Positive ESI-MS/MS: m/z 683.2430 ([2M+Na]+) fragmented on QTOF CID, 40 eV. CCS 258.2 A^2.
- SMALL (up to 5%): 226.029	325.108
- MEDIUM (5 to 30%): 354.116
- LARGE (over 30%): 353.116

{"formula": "C15H18N6OS", "name": "1-[(3-ethyloxetan-3-yl)methyl]-4-[2-(1-methyl-1H-pyrazol-4-yl)-1,3-thiazol-4-yl]-1H-1,2,3-triazole", "smiles": "CCC1(Cn2cc(-c3csc(-c4cnn(C)c4)n3)nn2)COC1"}
